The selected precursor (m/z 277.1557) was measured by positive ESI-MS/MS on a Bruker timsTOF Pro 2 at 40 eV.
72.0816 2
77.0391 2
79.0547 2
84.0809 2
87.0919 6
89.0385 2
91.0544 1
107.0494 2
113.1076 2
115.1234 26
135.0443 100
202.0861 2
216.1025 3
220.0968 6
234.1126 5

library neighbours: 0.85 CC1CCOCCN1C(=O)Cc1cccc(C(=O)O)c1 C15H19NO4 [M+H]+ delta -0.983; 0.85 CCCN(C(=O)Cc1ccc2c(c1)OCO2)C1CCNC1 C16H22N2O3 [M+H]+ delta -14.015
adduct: [M+H]+
candidate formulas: C8H20N8OS (+1.3 ppm), C15H20N2O3 (+3.7 ppm), C10H21ClN6O (+6.8 ppm); 14 CHNOPSFCl formulas within 10 ppm
formula: C15H20N2O3
fragments: 135.0443 C8H7O2+, 115.1234 C6H15N2+, 87.0919 C4H11N2+
rdbe: 7
groups: carboxylic acid, amide, tertiary amine, benzene ring
smiles: CN1CCCN(C(=O)Cc2cccc(C(=O)O)c2)CC1
